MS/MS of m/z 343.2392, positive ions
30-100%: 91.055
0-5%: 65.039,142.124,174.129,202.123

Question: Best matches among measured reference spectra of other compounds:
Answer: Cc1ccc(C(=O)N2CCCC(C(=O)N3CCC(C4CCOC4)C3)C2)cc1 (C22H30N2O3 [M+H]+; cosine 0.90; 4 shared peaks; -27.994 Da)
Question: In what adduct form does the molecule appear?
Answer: [M+H]+
Question: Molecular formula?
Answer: C21H30N2O2
Question: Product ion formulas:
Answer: 91.055 C7H7+
Question: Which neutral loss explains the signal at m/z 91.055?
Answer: C14H24N2O2
Question: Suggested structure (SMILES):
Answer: O=C(C1CCN(Cc2ccccc2)CC1)N1CCOC2CCCCC21
Question: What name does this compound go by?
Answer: 4-(1-benzylpiperidine-4-carbonyl)-octahydro-2H-1,4-benzoxazine
Question: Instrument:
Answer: Bruker timsTOF Pro 2
Question: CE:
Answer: 60 eV
Question: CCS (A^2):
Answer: 186.5
